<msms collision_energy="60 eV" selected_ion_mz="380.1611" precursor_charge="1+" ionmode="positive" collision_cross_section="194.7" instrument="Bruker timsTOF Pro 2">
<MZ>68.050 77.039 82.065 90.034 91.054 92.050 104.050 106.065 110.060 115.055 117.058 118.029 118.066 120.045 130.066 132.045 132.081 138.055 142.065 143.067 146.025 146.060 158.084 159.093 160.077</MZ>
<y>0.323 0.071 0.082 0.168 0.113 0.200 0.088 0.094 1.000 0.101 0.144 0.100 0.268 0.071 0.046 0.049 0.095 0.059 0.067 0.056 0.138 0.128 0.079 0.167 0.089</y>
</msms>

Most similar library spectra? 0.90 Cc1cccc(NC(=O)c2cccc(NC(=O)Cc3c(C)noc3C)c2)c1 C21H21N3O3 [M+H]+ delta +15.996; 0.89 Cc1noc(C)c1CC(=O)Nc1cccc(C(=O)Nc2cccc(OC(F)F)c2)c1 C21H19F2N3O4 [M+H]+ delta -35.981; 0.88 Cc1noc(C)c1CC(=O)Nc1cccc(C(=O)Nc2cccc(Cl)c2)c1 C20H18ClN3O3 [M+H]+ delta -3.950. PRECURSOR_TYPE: [M+H]+. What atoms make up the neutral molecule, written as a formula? C21H21N3O4. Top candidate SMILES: COc1cccc(NC(=O)c2cccc(NC(=O)Cc3c(C)noc3C)c2)c1.
